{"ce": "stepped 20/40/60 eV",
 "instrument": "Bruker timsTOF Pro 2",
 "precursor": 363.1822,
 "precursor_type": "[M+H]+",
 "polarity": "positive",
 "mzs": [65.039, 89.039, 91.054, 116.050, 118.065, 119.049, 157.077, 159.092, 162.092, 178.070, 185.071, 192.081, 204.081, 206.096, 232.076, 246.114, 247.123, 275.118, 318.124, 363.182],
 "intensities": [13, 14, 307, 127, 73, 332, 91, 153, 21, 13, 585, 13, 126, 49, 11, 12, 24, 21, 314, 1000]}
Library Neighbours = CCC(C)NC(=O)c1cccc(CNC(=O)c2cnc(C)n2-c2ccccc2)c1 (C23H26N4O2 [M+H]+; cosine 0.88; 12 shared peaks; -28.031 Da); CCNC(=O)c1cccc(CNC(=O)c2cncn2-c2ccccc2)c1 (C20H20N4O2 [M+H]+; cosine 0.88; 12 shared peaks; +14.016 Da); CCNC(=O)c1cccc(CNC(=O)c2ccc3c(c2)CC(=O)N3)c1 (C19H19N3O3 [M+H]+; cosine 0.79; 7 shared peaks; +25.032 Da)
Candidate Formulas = C10H27FN6O5S (+0.4 ppm), C17H31Cl2F3 (-1.6 ppm), C21H22N4O2 (+1.8 ppm), C17H30O6S (-3.8 ppm), C16H20F2N8 (-8.2 ppm); 67 CHNOPSFCl formulas within 10 ppm
Formula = C21H22N4O2
Smiles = CCNC(=O)c1cccc(CNC(=O)c2cnc(C)n2-c2ccccc2)c1
